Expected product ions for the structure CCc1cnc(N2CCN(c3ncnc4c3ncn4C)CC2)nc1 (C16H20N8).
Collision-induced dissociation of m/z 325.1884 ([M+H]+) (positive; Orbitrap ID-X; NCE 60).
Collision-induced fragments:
44.050 : 7%
108.055 : 3%
108.081 : 3%
123.091 : 3%
125.071 : 3%
133.051 : 4%
135.066 : 6%
135.079 : 8%
149.082 : 10%
150.102 : 66%
161.095 : 2%
176.093 : 100%
202.109 : 6%
